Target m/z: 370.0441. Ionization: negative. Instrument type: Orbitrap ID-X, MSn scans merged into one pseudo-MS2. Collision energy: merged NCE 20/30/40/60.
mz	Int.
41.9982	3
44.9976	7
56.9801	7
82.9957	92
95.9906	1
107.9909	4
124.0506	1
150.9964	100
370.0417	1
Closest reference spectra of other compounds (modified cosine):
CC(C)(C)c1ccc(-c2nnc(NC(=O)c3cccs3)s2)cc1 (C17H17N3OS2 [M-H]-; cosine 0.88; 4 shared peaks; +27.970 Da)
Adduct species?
[M-H]-
Identify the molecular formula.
C16H13N5O2S2
Assigned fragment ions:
107.9909 C5H2NS-, 82.9957 C4H3S-
Diagnostic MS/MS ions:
41.9982 = cyanate
Substructure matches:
amide; thiophene; pyrazole
Assigned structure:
n1oc(-c2ccc(CNC(=O)c3ccnn3C)s2)nc1-c1cccs1
What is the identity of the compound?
1-METHYL-N-({5-[3-(THIOPHEN-2-YL)-1,2,4-OXADIAZOL-5-YL]THIOPHEN-2-YL}METHYL)-1H-PYRAZOLE-5-CARBOXAMIDE
